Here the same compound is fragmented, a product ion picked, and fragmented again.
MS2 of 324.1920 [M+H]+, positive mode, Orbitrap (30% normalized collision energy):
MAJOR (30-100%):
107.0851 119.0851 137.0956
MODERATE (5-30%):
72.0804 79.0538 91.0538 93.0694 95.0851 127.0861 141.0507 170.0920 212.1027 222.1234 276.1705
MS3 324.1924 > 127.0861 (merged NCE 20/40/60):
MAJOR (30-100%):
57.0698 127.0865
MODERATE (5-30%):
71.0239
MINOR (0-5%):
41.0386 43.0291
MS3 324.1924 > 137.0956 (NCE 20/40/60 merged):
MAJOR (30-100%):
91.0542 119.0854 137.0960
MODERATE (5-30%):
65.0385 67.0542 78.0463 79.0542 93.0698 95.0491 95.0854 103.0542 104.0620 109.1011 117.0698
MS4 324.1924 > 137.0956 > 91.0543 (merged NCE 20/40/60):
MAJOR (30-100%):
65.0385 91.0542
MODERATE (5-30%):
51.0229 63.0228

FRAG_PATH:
C16H26N3O4+ -(C10H15NO3)-> C6H11N2O+
C16H26N3O4+ -(C7H13N3O3)-> C9H13O+ -(C2H6O)-> C7H7+
FORMULA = C16H25N3O4
SMILES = CC(C)(C)c1nnc(C(=O)NCC2CCC3(CCOCC3)O2)o1
